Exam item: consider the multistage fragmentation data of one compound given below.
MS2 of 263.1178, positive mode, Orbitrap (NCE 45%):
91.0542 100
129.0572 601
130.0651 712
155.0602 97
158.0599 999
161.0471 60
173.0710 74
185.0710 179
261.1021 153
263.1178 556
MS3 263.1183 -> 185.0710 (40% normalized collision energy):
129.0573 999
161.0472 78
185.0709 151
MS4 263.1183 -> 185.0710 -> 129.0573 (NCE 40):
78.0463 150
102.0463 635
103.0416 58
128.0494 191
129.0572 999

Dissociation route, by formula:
C17H15N2O+ -(C6H6)-> C11H9N2O+ -(C2H2NO)-> C9H7N+
Question: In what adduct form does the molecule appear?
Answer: [M+H]+
Question: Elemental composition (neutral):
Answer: C17H14N2O
Question: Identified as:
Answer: N-benzylquinoline-6-carboxamide
Question: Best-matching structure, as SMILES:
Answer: O=C(NCc1ccccc1)c1ccc2ncccc2c1
